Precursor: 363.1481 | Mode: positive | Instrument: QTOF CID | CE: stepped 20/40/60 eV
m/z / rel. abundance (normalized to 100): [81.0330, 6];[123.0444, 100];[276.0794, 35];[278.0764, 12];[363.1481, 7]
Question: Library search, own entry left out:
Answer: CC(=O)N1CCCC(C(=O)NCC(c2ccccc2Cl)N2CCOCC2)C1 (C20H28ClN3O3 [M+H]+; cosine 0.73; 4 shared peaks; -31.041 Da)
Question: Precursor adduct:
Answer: [M+H]+
Question: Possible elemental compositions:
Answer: C17H28ClO4P (-1.5 ppm), C19H23ClN2O3 (+3.0 ppm), C11H27ClN4O5S (+4.8 ppm), C22H19FN2O2 (-6.2 ppm), C18H20F2N4S (+8.7 ppm); 97 CHNOPSFCl formulas within 10 ppm
Question: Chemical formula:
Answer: C19H23ClN2O3
Question: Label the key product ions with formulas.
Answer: 276.0794 C15H15ClNO2+; 123.0444 C7H7O2+; 81.0330 C5H5O+
Question: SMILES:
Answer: Cc1cc(C(=O)NCC(c2ccccc2Cl)N2CCOCC2)c(C)o1
Question: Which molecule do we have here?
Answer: N-[2-(2-chlorophenyl)-2-(morpholin-4-yl)ethyl]-2,5-dimethylfuran-3-carboxamide
